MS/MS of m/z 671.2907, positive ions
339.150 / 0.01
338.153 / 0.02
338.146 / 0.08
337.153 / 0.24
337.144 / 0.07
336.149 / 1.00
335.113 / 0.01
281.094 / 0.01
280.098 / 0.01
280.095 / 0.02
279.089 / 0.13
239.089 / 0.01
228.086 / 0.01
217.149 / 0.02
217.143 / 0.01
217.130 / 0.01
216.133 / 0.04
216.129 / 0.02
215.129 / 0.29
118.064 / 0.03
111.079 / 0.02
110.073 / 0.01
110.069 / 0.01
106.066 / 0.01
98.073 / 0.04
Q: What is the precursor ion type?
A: [2M+H]+
Q: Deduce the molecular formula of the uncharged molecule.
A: C15H21N5O2S
Q: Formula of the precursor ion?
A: C30H43N10O4S2+
Q: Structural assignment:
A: CCc1nc(CNc2cccc(S(=O)(=O)NC3CC3)c2C)n[nH]1
Q: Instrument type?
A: Bruker timsTOF Pro 2
Q: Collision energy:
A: 20/40/60 eV combined
Q: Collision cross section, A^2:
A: 244.3
